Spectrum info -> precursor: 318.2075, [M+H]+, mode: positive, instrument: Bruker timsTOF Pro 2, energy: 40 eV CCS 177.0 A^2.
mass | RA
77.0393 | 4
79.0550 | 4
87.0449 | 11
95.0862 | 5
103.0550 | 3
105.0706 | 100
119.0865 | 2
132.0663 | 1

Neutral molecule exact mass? 317.1991. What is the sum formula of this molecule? C19H27NO3. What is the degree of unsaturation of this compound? 7. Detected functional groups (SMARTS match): amide, benzene ring. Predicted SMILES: Cc1cccc(C2(CNC(=O)C3COCCO3)CCCCC2)c1.
